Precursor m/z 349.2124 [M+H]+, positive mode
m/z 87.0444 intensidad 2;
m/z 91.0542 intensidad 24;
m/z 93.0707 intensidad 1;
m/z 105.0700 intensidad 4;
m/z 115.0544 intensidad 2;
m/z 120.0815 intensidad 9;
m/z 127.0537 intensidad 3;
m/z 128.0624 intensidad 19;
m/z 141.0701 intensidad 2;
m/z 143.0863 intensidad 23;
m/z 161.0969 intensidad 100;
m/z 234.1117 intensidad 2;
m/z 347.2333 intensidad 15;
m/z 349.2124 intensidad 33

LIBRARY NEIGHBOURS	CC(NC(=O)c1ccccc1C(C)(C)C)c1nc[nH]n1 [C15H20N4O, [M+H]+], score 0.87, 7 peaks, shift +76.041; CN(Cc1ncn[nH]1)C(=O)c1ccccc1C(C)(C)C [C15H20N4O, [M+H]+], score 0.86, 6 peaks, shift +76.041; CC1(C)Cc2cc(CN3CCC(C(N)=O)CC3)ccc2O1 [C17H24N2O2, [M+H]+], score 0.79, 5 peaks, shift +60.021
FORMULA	C19H28N2O4
FRAGMENTS	161.0969 C11H13O+, 143.0863 C11H11+, 128.0624 C10H8+, 127.0537 C10H7+, 120.0815 C8H10N+
NAME	2-({[4-(2-tert-butylbenzoyl)morpholin-2-yl]methyl}(methyl)amino)acetic acid
SMILES	CN(CC(=O)O)CC1CN(C(=O)c2ccccc2C(C)(C)C)CCO1
INSTRUMENT	Bruker timsTOF Pro 2
COLLISION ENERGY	stepped 20/40/60 eV
CCS	182.3
